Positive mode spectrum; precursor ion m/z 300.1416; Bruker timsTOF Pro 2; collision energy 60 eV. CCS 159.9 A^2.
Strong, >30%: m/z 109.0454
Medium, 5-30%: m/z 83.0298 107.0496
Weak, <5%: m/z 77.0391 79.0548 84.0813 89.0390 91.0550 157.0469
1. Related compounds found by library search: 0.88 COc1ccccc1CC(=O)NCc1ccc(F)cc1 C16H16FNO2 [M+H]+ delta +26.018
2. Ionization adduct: [M+H]+
3. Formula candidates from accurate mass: C10H17N7O4 (+0.4 ppm), C15H19F2NO3 (+3.4 ppm), C13H21F4NS (+4.1 ppm), C12H23F2NO3S (-7.8 ppm); 26 CHNOPSFCl formulas within 10 ppm
4. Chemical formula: C15H19F2NO3
5. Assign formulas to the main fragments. 107.0496 C7H7O+; 84.0813 C5H10N+; 77.0391 C6H5+
6. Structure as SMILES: COCC1CCC1NC(=O)Cc1ccccc1OC(F)F
